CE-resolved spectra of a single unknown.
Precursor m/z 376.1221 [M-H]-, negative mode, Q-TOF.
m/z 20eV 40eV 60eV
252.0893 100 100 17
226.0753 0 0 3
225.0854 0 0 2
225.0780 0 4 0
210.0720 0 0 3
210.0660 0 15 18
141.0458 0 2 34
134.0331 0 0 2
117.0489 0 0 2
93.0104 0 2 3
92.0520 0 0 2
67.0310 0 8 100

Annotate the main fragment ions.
252.0893 C13H10N5O-
Top-ranked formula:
C20H16FN5O2
Give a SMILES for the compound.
c1ccccc1-n1ncc2c(=O)[nH]c(N3CCOc4cccc(F)c4C3)nc21
Name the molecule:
6-(6-fluoro-2,3,4,5-tetrahydro-1,4-benzoxazepin-4-yl)-1-phenyl-1H,4H,5H-pyrazolo[3,4-d]pyrimidin-4-one
